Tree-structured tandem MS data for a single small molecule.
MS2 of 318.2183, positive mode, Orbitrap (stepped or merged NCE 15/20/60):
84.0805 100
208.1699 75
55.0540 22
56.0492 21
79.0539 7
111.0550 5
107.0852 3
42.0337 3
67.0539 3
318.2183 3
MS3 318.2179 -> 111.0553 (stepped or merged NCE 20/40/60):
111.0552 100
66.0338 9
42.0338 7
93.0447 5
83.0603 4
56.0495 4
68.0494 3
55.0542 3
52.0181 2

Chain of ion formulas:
C18H28N3O2+ -(C13H21NO)-> C5H7N2O+
Adduct	[M+H]+
Formula	C18H27N3O2
Smiles	n1nc(OC2CCN(C(=O)CCC3CCCC3)CC2)ccc1C
